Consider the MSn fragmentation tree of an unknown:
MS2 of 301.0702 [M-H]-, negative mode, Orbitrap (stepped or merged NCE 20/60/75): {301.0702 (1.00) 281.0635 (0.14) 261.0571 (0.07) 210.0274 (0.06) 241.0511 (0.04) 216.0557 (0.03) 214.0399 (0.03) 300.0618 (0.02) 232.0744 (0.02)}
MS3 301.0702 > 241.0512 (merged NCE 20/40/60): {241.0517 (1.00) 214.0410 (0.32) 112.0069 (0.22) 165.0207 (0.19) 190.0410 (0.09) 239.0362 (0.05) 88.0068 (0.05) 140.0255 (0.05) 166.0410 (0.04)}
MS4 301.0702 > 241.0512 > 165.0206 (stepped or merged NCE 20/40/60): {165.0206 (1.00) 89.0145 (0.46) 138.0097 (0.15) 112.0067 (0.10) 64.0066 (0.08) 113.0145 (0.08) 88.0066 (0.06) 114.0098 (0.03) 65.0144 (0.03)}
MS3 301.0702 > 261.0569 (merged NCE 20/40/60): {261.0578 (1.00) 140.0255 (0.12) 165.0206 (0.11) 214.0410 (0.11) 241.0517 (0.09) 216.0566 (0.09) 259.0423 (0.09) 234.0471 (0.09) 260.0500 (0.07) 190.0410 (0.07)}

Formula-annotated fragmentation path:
C15H8F3N4- -(F3H3)-> C15H5N4-
C15H8F3N4- -(F2H2)-> C15H6FN4-
What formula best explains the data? C15H9F3N4
Which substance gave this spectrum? 2-(trifluoromethyl)-5,2'-bis(1H-benzimidazole)
Annotation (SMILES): FC(F)(F)c1nc2ccc(-c3nc4ccccc4[nH]3)cc2[nH]1
